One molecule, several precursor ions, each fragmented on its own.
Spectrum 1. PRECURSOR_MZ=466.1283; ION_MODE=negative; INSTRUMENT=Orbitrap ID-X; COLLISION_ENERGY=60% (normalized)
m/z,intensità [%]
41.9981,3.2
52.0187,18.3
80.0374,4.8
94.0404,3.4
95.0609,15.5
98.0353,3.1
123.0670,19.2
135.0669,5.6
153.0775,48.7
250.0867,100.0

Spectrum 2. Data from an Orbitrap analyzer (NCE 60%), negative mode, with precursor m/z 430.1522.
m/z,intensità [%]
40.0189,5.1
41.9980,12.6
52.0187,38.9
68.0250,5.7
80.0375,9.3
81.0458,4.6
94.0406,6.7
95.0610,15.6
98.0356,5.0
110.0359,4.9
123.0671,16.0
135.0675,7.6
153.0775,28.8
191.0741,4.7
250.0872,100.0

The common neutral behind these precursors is 431.1589 from 466.1283 as [M+Cl]-; 431.1595 from 430.1522 as [M-H]-.
Question: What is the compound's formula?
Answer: C23H21N5O4
Question: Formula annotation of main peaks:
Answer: from the [M+Cl]- precursor, 153.0775 C6H9N4O-; 123.0670 C5H7N4-; 94.0404 C4H4N3-; 80.0374 C4H4N2-; 52.0187 C3H2N-
Question: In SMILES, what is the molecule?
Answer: COC(=O)c1cccc(C#Cc2cccc(NC(=O)N3CCn4nnc(CO)c4C3)c2)c1
